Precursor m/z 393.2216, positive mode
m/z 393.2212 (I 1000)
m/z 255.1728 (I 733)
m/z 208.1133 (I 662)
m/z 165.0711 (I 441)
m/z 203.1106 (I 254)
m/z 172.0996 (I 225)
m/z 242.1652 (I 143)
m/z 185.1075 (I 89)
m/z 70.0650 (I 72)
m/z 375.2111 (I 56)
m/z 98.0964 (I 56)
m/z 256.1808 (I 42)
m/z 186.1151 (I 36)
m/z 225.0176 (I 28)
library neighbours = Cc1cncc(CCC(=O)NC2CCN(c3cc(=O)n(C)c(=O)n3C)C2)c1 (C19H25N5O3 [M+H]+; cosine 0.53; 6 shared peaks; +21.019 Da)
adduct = [M]+
candidate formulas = C16H30ClF2N7 (+0.6 ppm), C24H28FN3O (+1.3 ppm), C16H29F6N3O (+1.7 ppm); 24 CHNOPSFCl formulas within 5 ppm
formula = C24H28FN3O
fragments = 208.1133 C12H15FNO+; 203.1106 C13H14FN+; 165.0711 C10H10FO+
name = lumateperone
smiles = CN1CCN2c3c(cccc31)C1CN(CCCC(=O)c3ccc(F)cc3)CCC12
instrument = Orbitrap ID-X
collision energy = NCE 20%
